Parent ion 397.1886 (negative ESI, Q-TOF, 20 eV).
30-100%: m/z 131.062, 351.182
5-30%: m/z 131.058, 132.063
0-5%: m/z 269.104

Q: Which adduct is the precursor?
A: [M+HCOO]-
Q: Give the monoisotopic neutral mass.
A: 352.1899
Q: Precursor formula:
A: C21H25N4O4-
Q: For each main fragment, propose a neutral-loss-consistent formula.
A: 351.182 C20H23N4O2-, 131.062 C8H7N2-
Q: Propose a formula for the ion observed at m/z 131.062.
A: C8H7N2-
Q: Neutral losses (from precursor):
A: CH2O2 (formic acid from the adduct) to 351.182
Q: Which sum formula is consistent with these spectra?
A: C20H24N4O2
Q: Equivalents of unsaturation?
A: 11
Q: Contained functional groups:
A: methoxy, urea, benzene ring, imidazole
Q: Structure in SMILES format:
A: COc1ccc(CNC(=O)NCCCn2c(C)nc3ccccc32)cc1
Q: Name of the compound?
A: 1-[(4-methoxyphenyl)methyl]-3-[3-(2-methyl-1H-1,3-benzodiazol-1-yl)propyl]urea
